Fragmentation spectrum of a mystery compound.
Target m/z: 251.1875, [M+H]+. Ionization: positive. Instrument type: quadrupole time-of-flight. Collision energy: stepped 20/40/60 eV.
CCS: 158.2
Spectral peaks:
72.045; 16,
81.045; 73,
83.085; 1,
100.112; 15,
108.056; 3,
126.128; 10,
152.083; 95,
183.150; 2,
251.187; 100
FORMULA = C13H22N4O
GROUPS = amide, tertiary amine, piperidine, pyrazole
SMILES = CC1CCCN(CCNC(=O)Cn2cccn2)C1
